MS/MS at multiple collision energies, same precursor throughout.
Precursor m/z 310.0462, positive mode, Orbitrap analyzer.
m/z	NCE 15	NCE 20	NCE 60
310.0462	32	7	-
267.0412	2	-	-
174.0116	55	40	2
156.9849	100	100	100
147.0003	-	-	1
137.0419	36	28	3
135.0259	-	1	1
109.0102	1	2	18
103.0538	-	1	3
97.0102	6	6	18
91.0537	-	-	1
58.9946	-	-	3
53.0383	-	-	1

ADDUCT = [M+H]+
FRAGMENTS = 174.0116 C7H6ClFNO+; 156.9849 C7H3ClFO+; 137.0419 C8H9S+; 109.0102 C6H5S+; 97.0102 C5H5S+
FORMULA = C15H13ClFNOS
SMILES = c1(Cl)cccc(F)c1C(=O)NCC1(c2cccs2)CC1
